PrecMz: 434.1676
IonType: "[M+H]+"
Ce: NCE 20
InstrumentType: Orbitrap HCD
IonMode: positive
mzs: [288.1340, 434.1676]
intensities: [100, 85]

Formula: C22H22F3N3O3
Smiles: Cn1c2c(c(=O)n(C)c1=O)C(c1ccc(C(F)(F)F)cc1)C1=C(CC(C)(C)CC1=O)N2
